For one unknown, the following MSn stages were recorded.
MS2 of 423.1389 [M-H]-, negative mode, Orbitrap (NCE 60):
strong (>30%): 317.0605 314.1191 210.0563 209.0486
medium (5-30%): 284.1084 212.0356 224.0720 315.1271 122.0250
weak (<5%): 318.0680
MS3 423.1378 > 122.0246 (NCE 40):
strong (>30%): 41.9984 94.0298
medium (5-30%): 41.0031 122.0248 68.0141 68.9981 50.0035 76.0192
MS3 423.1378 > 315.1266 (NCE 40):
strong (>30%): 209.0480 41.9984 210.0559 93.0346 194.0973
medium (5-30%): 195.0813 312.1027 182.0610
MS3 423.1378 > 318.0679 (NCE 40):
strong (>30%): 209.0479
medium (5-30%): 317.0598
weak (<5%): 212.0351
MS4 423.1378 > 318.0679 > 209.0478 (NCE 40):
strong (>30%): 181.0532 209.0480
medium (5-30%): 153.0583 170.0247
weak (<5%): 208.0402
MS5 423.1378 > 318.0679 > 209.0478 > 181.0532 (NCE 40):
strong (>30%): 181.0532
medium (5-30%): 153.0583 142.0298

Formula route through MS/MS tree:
C23H23N2O4S- -(C2H6NO2S)-> C21H17NO2-
C23H23N2O4S- -(C8H9)-> C15H14N2O4S- -(C2H7NO2S)-> C13H7NO2- -(CO)-> C12H7NO-
- Elemental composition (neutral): C23H24N2O4S
- Report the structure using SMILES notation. CN(C)S(=O)(=O)c1ccc(NC(=O)c2ccc(OCCc3ccccc3)cc2)cc1
